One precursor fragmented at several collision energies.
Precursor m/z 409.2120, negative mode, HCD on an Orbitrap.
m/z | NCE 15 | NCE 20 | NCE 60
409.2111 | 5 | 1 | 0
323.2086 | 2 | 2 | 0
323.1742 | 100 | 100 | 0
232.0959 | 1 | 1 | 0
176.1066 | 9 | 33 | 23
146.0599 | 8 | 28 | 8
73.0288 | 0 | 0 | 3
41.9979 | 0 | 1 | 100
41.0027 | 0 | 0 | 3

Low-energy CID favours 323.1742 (C20H23N2O2-), whereas high-energy CID favours 41.9979 (CNO-).
Adduct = [M-H]-
Formula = C24H30N2O4
Smiles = COC(=O)CCNC(=O)C(Cc1ccccc1)NC(=O)c1ccc(C(C)(C)C)cc1
